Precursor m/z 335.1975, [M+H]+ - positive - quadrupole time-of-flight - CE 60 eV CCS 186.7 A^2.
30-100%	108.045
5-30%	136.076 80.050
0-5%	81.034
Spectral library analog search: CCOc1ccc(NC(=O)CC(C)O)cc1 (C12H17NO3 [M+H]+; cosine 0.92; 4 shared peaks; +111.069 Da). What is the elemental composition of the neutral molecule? C18H26N2O4. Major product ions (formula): 136.076 C8H10NO+; 108.045 C6H6NO+; 80.050 C5H6N+. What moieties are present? amide, pyridine, morpholine. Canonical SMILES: CCOc1ccc(CC(=O)N2CCOC(COCC3CC3)C2)nc1.
